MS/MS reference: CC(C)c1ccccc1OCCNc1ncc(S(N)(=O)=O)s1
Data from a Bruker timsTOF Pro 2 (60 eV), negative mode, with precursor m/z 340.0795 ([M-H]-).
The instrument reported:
(135.081, 67) (C9H11O-); (120.057, 2); (95.978, 9); (79.981, 100) (H2NO2S-); (77.966, 5) (NO2S-); (63.962, 7) (O2S-); (61.971, 10) (NOS-)
